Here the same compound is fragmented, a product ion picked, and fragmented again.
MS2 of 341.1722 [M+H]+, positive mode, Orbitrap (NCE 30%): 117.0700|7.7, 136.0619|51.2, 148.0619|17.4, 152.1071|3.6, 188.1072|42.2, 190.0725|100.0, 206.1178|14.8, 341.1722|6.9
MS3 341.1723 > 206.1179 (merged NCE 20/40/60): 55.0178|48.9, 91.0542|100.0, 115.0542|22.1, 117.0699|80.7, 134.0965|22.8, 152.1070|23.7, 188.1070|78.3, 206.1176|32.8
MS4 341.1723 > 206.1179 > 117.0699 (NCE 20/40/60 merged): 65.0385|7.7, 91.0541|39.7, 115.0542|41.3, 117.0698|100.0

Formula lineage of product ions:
C17H21N6O2+ -(C5H5N5)-> C12H16NO2+ -(C3H7NO2)-> C9H9+
{"formula": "C17H20N6O2", "smiles": "O=C(CCNc1ncnc2nc[nH]c12)NC(CO)Cc1ccccc1"}
